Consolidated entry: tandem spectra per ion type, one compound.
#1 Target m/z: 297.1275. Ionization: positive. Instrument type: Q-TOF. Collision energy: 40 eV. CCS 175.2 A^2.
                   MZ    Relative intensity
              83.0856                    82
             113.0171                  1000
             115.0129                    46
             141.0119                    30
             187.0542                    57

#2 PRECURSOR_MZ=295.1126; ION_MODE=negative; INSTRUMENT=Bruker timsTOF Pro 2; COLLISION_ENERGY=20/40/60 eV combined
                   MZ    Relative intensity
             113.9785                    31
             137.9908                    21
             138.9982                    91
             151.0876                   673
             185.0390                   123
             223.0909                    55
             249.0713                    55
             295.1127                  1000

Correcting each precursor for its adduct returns 296.1202 from 297.1275 as [M+H]+, 296.1199 from 295.1126 as [M-H]-.
Formula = C14H20N2O3S
Fragments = from the [M-H]- precursor, 249.0713 C12H13N2O2S-; 223.0909 C11H15N2OS-; 185.0390 C7H9N2O2S-; 138.9982 C5H3N2OS-
Smiles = CCOC(=O)Cc1csc(NC(=O)CC2CCCC2)n1
